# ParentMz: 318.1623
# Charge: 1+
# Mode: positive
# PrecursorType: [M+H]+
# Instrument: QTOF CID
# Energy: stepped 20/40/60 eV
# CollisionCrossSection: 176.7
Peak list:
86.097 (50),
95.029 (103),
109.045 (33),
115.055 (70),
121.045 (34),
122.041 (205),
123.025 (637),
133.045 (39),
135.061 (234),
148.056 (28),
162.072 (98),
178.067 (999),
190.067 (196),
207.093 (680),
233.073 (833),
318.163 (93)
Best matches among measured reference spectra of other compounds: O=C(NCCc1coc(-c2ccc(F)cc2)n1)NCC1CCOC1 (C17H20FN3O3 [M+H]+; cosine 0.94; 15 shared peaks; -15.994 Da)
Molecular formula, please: C17H20FN3O2
Main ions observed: 233.073 C12H10FN2O2+; 207.093 C11H12FN2O+; 178.067 C10H9FNO+
Seeing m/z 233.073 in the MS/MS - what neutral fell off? C5H11N
Structure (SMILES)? O=C(NCCc1coc(-c2ccc(F)cc2)n1)NC1CCCC1
